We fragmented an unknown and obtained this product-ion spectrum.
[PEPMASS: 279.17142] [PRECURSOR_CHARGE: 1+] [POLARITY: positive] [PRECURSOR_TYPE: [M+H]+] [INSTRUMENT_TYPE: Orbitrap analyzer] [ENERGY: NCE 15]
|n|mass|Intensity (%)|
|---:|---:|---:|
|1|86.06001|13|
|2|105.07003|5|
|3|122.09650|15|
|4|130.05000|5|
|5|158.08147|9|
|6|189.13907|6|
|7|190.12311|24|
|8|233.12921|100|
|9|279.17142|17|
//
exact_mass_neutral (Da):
278.1630
The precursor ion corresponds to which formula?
C15H23N2O3+
Which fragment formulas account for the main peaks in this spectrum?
233.12921 C13H17N2O2+, 190.12311 C12H16NO+, 122.09650 C8H12N+
Looking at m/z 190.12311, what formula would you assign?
C12H16NO+
What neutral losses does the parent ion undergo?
C2H6O (ethanol) to 233.12921
Write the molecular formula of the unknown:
C15H22N2O3
Number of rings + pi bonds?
6
Chemical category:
Carboxylic acids and derivatives / Amino acids, peptides, and analogues
Structural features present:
amide; carbamate; benzene ring
Common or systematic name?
santacruzamate A
Identify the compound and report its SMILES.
c1cccc(CCNC(=O)CCCNC(=O)OCC)c1
